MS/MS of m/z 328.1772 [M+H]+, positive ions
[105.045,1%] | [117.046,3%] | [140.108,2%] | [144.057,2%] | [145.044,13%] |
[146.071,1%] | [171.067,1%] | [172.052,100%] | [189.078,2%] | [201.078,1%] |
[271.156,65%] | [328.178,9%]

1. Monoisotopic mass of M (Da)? 327.1695
2. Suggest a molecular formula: C17H21N5O2
3. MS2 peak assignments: 271.156 C15H19N4O+; 172.052 C9H6N3O+
4. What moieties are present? amide, lactam, pyridine, pyrazole
5. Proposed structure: CCC1(CC)CNC(=O)C1NC(=O)c1cnn(-c2cccnc2)c1
6. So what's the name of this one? N-(4,4-diethyl-2-oxopyrrolidin-3-yl)-1-(pyridin-3-yl)-1H-pyrazole-4-carboxamide
7. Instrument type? Bruker timsTOF Pro 2
8. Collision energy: 40 eV
9. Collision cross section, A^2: 193.8
